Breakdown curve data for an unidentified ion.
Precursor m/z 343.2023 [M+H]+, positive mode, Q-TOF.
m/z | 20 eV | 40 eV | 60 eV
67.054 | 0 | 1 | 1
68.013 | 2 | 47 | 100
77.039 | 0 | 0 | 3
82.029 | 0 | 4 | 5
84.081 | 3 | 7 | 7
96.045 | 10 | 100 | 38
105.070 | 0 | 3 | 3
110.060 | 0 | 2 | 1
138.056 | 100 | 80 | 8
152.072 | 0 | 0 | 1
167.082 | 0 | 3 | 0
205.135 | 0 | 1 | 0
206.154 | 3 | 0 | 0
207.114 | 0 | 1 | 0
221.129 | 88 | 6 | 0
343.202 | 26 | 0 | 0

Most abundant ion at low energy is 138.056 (C7H8NO2+); at high energy it is 68.013 (C3H2NO+).
Q: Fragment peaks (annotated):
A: 221.129 C12H17N2O2+, 138.056 C7H8NO2+, 96.045 C5H6NO+, 68.013 C3H2NO+
Q: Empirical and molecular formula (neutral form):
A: C20H26N2O3
Q: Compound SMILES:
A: CCc1noc(C)c1C(=O)N1CCC(Oc2c(C)cccc2C)CC1
